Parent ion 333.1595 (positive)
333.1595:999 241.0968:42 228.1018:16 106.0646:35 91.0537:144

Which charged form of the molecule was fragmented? [M+H]+. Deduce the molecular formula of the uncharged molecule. C21H20N2O2. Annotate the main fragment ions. 241.0968 C14H13N2O2+; 91.0537 C7H7+. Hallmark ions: 91.0537 = benzyl/tropylium. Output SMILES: C1CCn2c(=O)c(C(C)=NCc3ccccc3)c(O)c3cccc1c32. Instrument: Orbitrap ID-X. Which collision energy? 20% (normalized).
